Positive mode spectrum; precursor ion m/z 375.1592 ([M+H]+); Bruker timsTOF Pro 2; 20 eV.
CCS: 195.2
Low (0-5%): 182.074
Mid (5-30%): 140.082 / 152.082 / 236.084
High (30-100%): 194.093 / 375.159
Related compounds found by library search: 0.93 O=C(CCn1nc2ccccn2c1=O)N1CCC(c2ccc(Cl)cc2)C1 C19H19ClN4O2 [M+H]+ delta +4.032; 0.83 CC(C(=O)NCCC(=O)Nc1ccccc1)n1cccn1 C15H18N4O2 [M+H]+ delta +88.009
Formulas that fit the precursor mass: C14H26ClF3N4S (+0.1 ppm), C19H23ClN4O2 (+2.6 ppm), C12H25F2N4O5P (-3.0 ppm), C9H21ClF2N10O2 (+3.7 ppm), C16H26F4O3S (-5.2 ppm); 102 CHNOPSFCl formulas within 10 ppm
So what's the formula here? C19H23ClN4O2
Which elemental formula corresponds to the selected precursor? C19H24ClN4O2+
Resolved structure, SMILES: O=C(CCn1nc2n(c1=O)CCCC2)N1CCC(c2ccc(Cl)cc2)C1
